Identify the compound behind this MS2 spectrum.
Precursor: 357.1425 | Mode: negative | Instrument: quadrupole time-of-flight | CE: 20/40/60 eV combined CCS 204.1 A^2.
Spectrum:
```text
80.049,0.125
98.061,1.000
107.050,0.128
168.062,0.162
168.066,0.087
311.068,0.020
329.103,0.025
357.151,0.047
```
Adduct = [M-H]-
Formula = C17H21F3N2O3
Smiles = Cc1cccc2c1OCCC2NC(=O)N1CCOC(C(F)(F)F)C1C
